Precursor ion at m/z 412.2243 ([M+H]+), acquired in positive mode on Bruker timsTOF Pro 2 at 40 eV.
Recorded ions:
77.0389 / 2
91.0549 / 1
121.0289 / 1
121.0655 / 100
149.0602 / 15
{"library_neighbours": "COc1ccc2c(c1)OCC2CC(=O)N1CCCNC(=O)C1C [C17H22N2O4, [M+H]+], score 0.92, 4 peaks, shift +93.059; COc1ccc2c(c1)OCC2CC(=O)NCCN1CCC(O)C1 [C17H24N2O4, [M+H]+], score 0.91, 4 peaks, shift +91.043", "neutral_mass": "411.2158", "candidate_formulas": "C23H29N3O4 (+3.0 ppm), C21H31F2N3OS (+3.5 ppm), C16H34FN5O2S2 (+7.8 ppm), C17H34FN3O5S (-8.0 ppm), C11H26F5N9O2 (+9.9 ppm); 78 CHNOPSFCl formulas within 10 ppm", "formula": "C23H29N3O4", "precursor_ion": "C23H30N3O4+", "diagnostic_ions": "121.0655 = methoxybenzyl", "groups": "amide, methoxy, tertiary amine, benzene ring, piperazine", "smiles": "c1cccc(C(=O)NCC(=O)N2CCN(Cc3ccc(OC)cc3)CC2)c1OCC"}
